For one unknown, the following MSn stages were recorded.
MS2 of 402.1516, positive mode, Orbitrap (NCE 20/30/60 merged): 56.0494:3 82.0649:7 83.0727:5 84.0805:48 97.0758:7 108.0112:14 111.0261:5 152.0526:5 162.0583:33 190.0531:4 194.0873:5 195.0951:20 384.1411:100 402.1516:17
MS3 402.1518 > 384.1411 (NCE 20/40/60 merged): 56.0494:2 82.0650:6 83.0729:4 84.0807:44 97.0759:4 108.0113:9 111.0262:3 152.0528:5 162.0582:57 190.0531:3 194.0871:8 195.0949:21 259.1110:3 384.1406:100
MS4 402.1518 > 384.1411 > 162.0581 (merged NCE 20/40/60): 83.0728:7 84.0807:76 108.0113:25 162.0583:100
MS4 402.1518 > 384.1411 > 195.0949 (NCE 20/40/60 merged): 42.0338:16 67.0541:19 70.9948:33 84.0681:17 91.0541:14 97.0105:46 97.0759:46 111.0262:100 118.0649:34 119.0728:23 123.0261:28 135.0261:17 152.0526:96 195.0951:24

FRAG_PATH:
C17H28N3O4S2+ -(H2O)-> C17H26N3O3S2+ -(C11H14N2OS)-> C6H12NO2S+
C17H28N3O4S2+ -(H2O)-> C17H26N3O3S2+ -(C7H11NO3S)-> C10H15N2S+
How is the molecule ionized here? [M+H]+. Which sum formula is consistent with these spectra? C17H27N3O4S2. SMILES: CS(=O)(=O)N1CCC(C(=O)N2CCN(CC(O)c3cccs3)CC2)CC1.
